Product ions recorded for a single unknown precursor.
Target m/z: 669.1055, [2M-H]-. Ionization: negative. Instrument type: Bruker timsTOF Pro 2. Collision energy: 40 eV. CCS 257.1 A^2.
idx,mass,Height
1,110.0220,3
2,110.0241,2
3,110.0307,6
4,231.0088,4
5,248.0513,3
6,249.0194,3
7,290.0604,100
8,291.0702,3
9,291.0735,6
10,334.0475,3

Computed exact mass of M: 335.0561
Which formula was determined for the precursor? C32H27Cl2N2O10-
Composition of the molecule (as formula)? C16H14ClNO5
Count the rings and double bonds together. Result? 10
Which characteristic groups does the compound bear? carboxylic acid; amide; benzene ring; furan; aryl chloride
Report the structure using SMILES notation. O=C(O)c1ccc(C(=O)NC2CCCOc3cc(Cl)ccc32)o1
